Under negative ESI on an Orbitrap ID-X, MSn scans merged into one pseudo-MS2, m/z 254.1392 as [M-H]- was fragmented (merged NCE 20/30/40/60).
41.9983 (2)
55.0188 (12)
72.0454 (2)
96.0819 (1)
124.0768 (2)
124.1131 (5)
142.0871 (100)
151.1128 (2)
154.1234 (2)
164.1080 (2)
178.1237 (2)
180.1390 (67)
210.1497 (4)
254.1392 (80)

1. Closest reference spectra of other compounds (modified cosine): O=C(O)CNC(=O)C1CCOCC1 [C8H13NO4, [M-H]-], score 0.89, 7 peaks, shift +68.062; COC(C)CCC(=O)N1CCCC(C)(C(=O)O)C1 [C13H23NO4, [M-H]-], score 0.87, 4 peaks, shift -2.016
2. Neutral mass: 255.1471
3. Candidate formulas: C11H23F2NOS (-1.4 ppm), C13H21NO4 (-2.3 ppm), C14H22FNS (+3.0 ppm); 5 CHNOPSFCl formulas within 5 ppm
4. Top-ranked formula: C13H21NO4
5. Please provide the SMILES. CC1CCCN(C(=O)C2CCCOC2)C1C(=O)O
